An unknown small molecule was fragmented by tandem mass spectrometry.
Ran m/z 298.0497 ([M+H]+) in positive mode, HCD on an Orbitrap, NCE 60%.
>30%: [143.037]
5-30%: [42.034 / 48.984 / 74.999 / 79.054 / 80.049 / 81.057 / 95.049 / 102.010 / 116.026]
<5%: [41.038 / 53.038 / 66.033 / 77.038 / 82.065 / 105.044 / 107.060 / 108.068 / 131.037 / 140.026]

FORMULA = C13H13Cl2N3O
GROUPS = amide; benzene ring; pyrazole; aryl chloride
SMILES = Cc1nn(CC(=O)Nc2ccccc2Cl)c(C)c1Cl
